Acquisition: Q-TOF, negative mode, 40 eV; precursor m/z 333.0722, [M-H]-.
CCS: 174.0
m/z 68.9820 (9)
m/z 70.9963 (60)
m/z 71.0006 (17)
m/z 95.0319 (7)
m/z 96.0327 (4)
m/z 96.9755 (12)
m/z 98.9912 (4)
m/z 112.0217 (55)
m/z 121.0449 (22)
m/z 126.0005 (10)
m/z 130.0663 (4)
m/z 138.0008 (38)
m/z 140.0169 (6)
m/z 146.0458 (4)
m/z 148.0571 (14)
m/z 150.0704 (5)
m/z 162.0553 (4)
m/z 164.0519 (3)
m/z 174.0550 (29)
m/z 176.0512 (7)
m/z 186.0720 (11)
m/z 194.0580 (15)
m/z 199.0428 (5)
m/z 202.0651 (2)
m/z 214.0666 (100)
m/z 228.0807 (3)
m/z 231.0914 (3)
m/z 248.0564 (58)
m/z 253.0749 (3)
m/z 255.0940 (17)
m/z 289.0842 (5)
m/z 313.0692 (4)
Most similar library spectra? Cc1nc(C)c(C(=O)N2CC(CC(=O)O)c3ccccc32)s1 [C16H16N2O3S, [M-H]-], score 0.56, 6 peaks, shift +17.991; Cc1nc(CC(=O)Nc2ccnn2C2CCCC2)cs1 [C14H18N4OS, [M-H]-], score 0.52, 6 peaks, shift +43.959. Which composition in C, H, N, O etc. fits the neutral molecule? C16H15FN2O3S. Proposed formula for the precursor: C16H14FN2O3S-. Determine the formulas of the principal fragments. 289.0842 C15H14FN2OS-; 148.0571 C9H7FN-; 95.0319 C6H4F-. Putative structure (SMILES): Cc1nc(CC(=O)N2CCc3c(F)ccc(C(=O)O)c3C2)cs1.
